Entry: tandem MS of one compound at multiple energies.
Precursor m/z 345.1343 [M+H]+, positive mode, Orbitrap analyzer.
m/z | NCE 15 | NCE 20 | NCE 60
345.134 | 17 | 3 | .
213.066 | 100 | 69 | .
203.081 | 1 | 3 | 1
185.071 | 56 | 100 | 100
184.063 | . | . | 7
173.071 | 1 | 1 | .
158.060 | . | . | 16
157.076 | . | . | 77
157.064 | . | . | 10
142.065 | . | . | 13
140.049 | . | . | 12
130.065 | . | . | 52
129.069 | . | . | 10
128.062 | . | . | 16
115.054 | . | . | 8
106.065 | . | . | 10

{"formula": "C20H16N4O2", "smiles": "Cc1cccc(-c2noc(Cn3nc(-c4ccccc4)ccc3=O)n2)c1"}
